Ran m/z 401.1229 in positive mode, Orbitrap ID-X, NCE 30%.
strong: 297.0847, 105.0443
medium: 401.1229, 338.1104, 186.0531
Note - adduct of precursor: [M+H]+. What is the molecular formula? C20H15F3N4O2. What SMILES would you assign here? CC(=O)C1=C(C)N(c2cccc(C(F)(F)F)c2)C(=O)NC1c1ccc(C#N)nc1.
